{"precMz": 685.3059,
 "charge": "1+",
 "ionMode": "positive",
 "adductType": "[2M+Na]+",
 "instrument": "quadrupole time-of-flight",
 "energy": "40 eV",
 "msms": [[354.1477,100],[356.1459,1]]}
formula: C15H21N7S
fragments: 354.1477 C15H21N7NaS+
